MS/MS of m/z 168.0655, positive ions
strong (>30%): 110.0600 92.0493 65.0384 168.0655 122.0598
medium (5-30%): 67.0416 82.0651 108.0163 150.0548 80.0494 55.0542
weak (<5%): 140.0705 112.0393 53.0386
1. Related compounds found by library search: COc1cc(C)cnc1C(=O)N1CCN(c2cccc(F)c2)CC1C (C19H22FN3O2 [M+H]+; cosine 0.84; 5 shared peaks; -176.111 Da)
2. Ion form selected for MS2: [M+H]+
3. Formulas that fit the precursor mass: C8H9NO3 (-0.1 ppm), C6H11F2NS (+1.2 ppm)
4. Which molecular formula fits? C8H9NO3
5. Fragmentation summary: 122.0598 C7H8NO+; 110.0600 C6H8NO+; 92.0493 C6H6N+
6. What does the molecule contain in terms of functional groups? carboxylic acid, methoxy, pyridine
7. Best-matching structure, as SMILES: COc1cc(C)cnc1C(=O)O
8. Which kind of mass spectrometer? Orbitrap ID-X, MSn scans merged into one pseudo-MS2
9. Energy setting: stepped or merged NCE 20/30/40/60
